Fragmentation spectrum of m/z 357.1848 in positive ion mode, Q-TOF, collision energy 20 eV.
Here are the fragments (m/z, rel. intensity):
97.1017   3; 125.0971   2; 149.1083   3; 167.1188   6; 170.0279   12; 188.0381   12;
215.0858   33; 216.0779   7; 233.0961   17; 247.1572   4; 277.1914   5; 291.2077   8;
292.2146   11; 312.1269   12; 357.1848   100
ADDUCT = [M+H]+
FORMULA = C17H28N2O4S
SMILES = CN(C)C(=O)C1CCS(=O)(=O)C12CN(C(=O)CC1CC(C)(C)C1)C2
